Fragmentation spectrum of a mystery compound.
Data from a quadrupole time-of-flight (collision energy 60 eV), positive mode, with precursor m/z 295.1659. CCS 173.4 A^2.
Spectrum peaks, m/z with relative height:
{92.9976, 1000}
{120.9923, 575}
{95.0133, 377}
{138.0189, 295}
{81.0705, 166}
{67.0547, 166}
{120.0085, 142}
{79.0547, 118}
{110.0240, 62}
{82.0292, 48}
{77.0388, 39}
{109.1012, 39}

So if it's [M+H]+, the molecule itself is 295.1659 - 1.0073 = 294.1586 Da.
How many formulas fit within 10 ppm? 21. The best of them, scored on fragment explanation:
C15H22N2O4 +2.3 ppm, 100%
C13H24F2N2OS +3.0 ppm, 46%
C10H23ClN6O2 +5.2 ppm, 41%
The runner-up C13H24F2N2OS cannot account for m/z 92.9976, which C15H22N2O4 explains as C5HO2+.
Best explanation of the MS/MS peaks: C15H22N2O4 (+2.3 ppm, RDBE 6).
Identify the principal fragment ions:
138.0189 C6H4NO3+, loss of C9H19NO
120.9923 C6HO3+, loss of C9H22N2O
120.0085 C6H2NO2+, loss of C9H21NO2
110.0240 C5H4NO2+, loss of C10H19NO2
95.0133 C5H3O2+, loss of C10H20N2O2
92.9976 C5HO2+, loss of C10H22N2O2
81.0705 C6H9+, loss of C9H14N2O4
79.0547 C6H7+, loss of C9H16N2O4
67.0547 C5H7+, loss of C10H16N2O4
We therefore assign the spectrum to c1(C(N)=O)coc(C(=O)NCC2(COC)CCCCC2)c1, a compound of formula C15H22N2O4.
